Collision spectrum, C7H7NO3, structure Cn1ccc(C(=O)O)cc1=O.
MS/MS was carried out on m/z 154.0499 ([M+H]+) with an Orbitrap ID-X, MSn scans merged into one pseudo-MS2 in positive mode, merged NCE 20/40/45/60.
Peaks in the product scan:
MZ                   RelativeIntensity
42.034               6
65.038               3
66.034               4
67.041               8
78.034               4
80.049               4
82.065               2
84.044               3
96.044               7
108.044              7
110.060              14
126.055              8
140.034              3
154.050              100
